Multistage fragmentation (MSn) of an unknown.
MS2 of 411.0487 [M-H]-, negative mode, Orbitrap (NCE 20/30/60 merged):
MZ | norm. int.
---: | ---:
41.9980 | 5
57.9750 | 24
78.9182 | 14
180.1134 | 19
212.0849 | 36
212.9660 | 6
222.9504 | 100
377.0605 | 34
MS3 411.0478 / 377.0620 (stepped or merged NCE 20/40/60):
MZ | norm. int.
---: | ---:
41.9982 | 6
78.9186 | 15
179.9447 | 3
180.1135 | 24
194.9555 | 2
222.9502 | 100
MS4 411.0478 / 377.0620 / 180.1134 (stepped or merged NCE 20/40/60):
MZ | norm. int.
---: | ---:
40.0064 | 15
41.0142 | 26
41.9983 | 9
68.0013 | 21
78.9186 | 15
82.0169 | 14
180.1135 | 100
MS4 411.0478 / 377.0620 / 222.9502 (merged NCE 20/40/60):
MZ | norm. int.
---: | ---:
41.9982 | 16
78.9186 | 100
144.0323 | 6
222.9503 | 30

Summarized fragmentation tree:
C16H20BrN4O2S-, minus H2S gives C16H18BrN4O2-
Which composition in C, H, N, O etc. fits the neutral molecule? C16H21BrN4O2S. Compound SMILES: S=C(NNC(=O)CCN1CCCCC1)NC(=O)c1ccc(Br)cc1.
